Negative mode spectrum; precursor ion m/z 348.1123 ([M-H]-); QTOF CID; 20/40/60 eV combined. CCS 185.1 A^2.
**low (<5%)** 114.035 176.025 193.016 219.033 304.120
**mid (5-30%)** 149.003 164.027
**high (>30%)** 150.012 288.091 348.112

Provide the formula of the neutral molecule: C17H20ClN3O3
Connectivity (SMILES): COC(=O)CN1CCCN(C(=O)c2cc3ccc(Cl)cc3[nH]2)CC1
Proper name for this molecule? methyl 2-[4-(6-chloro-1H-indole-2-carbonyl)-1,4-diazepan-1-yl]acetate
